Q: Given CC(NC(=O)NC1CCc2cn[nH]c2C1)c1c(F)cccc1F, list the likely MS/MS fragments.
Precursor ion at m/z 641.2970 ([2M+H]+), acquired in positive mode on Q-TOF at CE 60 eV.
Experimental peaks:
# INTENSE (> 30 %)
121.0777; 141.0511 [C8H7F2+]; 164.0822 [C8H10N3O+]
# MODERATE (5–30 %)
81.0588; 129.0450; 141.0846
# FAINT (≤ 5 %)
121.0453 [C8H6F+]; 181.1069 [C8H13N4O+]
